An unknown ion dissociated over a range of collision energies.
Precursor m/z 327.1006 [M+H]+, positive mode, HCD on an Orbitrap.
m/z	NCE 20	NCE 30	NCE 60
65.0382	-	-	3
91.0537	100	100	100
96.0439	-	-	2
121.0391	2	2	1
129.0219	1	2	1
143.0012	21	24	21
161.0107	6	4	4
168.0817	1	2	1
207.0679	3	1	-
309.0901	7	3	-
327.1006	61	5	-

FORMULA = C17H15ClN4O
SMILES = Cn1cc(Cl)c(C(=O)N(Cc2ccccc2)c2ccccn2)n1
